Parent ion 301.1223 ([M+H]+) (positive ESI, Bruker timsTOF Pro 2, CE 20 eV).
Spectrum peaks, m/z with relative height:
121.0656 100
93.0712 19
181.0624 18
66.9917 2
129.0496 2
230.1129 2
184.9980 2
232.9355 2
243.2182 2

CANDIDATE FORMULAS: C13H20N2O4S (+2.2 ppm), C16H16F4O (+4.3 ppm), C9H20N2O9 (-6.2 ppm); 43 CHNOPSFCl formulas within 10 ppm
FORMULA: C13H20N2O4S
FRAGMENTS: 121.0656 C8H9O+, 93.0712 C7H9+
SMILES: CC(C)(NS(C)(=O)=O)C(=O)NC1CCCc2occc21
NAME: 2-methanesulfonamido-2-methyl-N-(4,5,6,7-tetrahydro-1-benzofuran-4-yl)propanamide
